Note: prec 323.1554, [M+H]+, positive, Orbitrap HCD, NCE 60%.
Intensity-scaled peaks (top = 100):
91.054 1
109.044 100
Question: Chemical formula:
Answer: C20H19FN2O
Question: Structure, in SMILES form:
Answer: Fc1ccccc1COc1ccccc1CNCc1cccnc1
Question: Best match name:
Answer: 1-{2-[(2-fluorobenzyl)oxy]phenyl}-N-(pyridin-3-ylmethyl)methanamine
